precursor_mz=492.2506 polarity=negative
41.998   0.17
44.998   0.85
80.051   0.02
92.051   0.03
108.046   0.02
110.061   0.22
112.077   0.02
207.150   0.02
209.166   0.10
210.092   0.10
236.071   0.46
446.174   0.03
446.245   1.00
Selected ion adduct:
[M+HCOO]-
What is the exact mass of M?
447.2522
Based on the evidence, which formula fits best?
C27H33N3O3
Deduce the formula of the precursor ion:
C28H34N3O5-
Fragment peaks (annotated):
446.245 C27H32N3O3-, 236.071 C15H10NO2-, 110.061 C6H8NO-
Compound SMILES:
CC1CCN(C(=O)C2CCN(C(=O)Nc3cccc(-c4ccc5c(c4)CCO5)c3)CC2)CC1
Instrument:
Orbitrap ID-X, MSn scans merged into one pseudo-MS2
Energy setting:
stepped or merged NCE 15/20/40/60
